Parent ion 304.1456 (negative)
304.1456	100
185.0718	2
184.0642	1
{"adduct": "[M-H]-", "neutral_mass": "305.1528", "formula": "C19H19N3O", "smiles": "c1ccccc1-c1nc(=O)cc(CN(C)Cc2ccccc2)[nH]1", "instrument": "Orbitrap ID-X", "collision_energy": "20% (normalized)"}
